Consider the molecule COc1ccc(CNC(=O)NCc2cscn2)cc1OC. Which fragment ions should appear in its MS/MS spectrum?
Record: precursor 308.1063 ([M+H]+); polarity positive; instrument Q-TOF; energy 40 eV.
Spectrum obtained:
{"ions": [[91.0551, 2, "C7H7+"], [93.0677, 3], [98.0064, 46, "C4H4NS+"], [106.0744, 2], [107.0497, 12, "C7H7O+"], [108.0584, 8], [115.0313, 9, "C4H7N2S+"], [115.0356, 5], [135.0450, 3, "C8H7O2+"], [141.0117, 5, "C5H5N2OS+"], [151.0761, 100, "C9H11O2+"]]}
Collision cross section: 243.5
